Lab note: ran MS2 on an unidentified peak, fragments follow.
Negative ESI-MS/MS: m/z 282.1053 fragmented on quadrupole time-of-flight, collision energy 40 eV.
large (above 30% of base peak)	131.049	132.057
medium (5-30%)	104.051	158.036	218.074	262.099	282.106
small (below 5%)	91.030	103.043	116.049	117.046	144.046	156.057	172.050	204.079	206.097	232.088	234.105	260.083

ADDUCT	[M-H]-
NEUTRAL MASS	283.1121
PRECURSOR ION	C16H13FN3O-
FRAGMENTS	158.036 C8H4N3O-, 132.057 C7H6N3-, 131.049 C9H7O-
FORMULA	C16H14FN3O
RDBE	11
GROUPS	amide, benzene ring, pyrazole, aryl fluoride
SMILES	c1n[nH]c2c(NC(=O)CCc3ccccc3F)cccc12
